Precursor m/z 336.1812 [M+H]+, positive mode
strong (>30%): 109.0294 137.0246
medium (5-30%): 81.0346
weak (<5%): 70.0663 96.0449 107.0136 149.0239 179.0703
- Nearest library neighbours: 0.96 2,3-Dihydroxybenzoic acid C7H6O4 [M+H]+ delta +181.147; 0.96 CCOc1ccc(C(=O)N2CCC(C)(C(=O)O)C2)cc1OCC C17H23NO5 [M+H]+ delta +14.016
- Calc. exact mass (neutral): 335.1733
- Candidate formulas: C15H26FNO6 (-1.5 ppm), C14H21F4N5 (+1.8 ppm), C18H25NO5 (+1.9 ppm), C15H29NO5S (-8.1 ppm); 28 CHNOPSFCl formulas within 10 ppm
- Give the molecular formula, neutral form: C18H25NO5
- Which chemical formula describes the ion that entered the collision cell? C18H26NO5+
- 2D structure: CCCOc1ccc(C(=O)N2CCC(C(=O)O)C2)cc1OCCC
- Instrument: Bruker timsTOF Pro 2
- Which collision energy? 60 eV
- CCS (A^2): 188.2
